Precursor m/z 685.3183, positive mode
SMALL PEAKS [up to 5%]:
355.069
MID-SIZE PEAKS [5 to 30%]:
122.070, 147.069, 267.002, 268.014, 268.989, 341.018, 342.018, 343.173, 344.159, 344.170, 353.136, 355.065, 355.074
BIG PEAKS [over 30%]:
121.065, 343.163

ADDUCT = [2M+H]+
NEUTRAL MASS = 342.1555
FORMULA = C17H21F3N2O2
FRAGMENTS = 343.163 C17H22F3N2O2+; 121.065 C8H9O+
SMILES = c1cc(OC)ccc1CN(C(=O)C1CNCC1C(F)(F)F)C1CC1
INSTRUMENT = Bruker timsTOF Pro 2
COLLISION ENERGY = 20/40/60 eV combined
CCS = 239.4
